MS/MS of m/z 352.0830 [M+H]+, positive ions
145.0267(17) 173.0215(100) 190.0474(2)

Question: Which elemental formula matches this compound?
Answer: C14H16F3NO4S
Question: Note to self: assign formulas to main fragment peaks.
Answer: 173.0215 C8H4F3O+; 145.0267 C7H4F3+
Question: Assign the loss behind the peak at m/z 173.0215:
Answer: C6H13NO3S
Question: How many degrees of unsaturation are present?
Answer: 6
Question: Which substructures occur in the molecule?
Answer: amide, sulfone, alcohol, benzene ring, trifluoromethyl
Question: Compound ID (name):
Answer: N-[(4-hydroxy-1,1-dioxo-1lambda6-thian-4-yl)methyl]-3-(trifluoromethyl)benzamide
Question: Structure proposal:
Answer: O=C(NCC1(O)CCS(=O)(=O)CC1)c1cccc(C(F)(F)F)c1
Question: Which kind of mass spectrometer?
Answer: Bruker timsTOF Pro 2
Question: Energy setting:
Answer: 40 eV
Question: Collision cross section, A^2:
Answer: 179.0
